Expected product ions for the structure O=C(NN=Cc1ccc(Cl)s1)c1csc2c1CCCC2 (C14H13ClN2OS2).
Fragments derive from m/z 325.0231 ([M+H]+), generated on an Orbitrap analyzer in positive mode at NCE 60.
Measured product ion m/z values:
> 30 %: 165.0368 [C9H9OS+]
5–30 %: 97.0103 [C5H5S+] 103.0539 108.9978 [C5H3NS+] 130.9715 137.0418 [C8H9S+] 139.0574 [C8H11S+] 143.9668 [C5H3ClNS+]
